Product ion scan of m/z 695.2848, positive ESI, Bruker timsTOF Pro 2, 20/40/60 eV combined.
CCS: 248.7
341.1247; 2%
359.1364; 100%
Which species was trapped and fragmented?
[2M+Na]+
Suggest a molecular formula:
C20H20N2O3
IHD?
12
